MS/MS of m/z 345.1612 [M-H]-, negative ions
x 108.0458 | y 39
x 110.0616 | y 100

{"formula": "C22H22N2O2", "precursor_ion": "C22H21N2O2-", "groups": "amide; nitrile; benzene ring", "smiles": "N#CC1(C(=O)NC2CCc3ccc(-c4ccccc4)cc32)CCOCC1", "instrument": "Bruker timsTOF Pro 2", "collision_energy": "40 eV", "ccs": "189.7"}
